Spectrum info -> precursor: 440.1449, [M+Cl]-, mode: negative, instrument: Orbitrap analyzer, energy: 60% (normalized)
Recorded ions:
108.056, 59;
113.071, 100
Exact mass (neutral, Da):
405.1761
Mass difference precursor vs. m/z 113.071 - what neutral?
C12H14ClN5O4
Formula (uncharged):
C17H23N7O5
Number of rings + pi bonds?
10
What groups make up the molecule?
amide; imide; urea; pyrrolidine; imidazole
Structure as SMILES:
CN1C(=O)CC(C(=O)NC(Cc2cnc[nH]2)C(=O)N2CCCC2C(N)=O)NC1=O
Compound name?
Taltirelin
